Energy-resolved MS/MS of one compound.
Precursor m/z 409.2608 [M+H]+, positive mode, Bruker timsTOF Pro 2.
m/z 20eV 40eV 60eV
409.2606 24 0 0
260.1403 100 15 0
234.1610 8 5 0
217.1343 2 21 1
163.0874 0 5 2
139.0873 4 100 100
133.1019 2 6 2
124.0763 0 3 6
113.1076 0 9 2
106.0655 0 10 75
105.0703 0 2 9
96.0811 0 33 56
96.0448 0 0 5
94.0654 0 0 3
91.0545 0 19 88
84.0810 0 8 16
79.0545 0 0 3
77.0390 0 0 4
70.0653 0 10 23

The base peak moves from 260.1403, C14H18N3O2+, at the lowest energy to 139.0873, C7H11N2O+, at the highest.
fragments	260.1403 C14H18N3O2+; 217.1343 C13H17N2O+; 139.0873 C7H11N2O+; 106.0655 C7H8N+; 96.0811 C6H10N+; 91.0545 C7H7+; 84.0810 C5H10N+; 70.0653 C4H8N+
formula	C24H32N4O2
smiles	CC(C)C(NC(=O)NC1CCN(CC(=O)Nc2ccccc2)CC1)c1ccccc1
